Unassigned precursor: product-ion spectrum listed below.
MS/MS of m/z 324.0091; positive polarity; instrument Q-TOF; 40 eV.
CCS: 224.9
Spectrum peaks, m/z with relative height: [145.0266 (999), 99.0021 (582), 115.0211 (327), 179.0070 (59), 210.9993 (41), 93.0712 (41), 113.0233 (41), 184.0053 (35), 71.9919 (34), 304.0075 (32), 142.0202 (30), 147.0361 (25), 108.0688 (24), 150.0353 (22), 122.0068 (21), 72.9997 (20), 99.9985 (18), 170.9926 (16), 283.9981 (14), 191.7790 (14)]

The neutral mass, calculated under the [M+H]+ assumption, is 324.0091 - 1.0073 = 323.0018 Da.
Mass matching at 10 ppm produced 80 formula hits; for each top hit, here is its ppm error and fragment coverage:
C11H12F2NO2PS2 +1.0 ppm, 98%
C9H7F2N3O6S -1.7 ppm, 98%
C10H8F3N3O2S2 +2.5 ppm, 98%
Fragments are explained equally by C10H8F3N3O2S2 and C9H7F2N3O6S; identified formula C10H8F3N3O2S2 (+2.5 ppm, RDBE 7).
Product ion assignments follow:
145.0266 C7H4F3+, loss of C3H5N3O2S2
115.0211 C5H7OS+, loss of C5H2F3N3OS
Annotated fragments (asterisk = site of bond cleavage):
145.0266 *c1ccccc1C(F)(F)F
These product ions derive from Cc1nnc(NS(=O)(=O)c2ccccc2C(F)(F)F)s1, molecular formula C10H8F3N3O2S2.
